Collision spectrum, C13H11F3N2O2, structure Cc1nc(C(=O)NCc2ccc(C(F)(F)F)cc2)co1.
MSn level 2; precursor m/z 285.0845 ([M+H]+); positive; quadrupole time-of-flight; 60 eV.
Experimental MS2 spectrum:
- Intense (>30%): 109.0452 [C7H6F+] 159.0419 [C8H6F3+]
- Moderate (5-30%): 119.0297 [C8H4F+] 99.0236 83.0297 139.0356 [C8H5F2+]
- Faint (<5%): 89.0388 [C7H5+] 147.0357 98.0156 90.0469 [C7H6+]
